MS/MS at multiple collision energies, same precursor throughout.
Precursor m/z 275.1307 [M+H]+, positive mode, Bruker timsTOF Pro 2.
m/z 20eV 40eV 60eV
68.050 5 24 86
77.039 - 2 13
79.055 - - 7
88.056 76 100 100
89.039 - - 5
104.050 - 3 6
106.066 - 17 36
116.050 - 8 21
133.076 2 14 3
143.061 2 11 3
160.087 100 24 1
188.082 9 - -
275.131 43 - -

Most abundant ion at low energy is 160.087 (C9H10N3+); at high energy it is 88.056 (C4H7FN+).
{"fragments": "160.087 C9H10N3+, 143.061 C9H7N2+, 88.056 C4H7FN+, 68.050 C4H6N+", "formula": "C14H15FN4O", "smiles": "O=C(Nc1cnn(-c2ccccc2)c1)C1CC(F)CN1"}
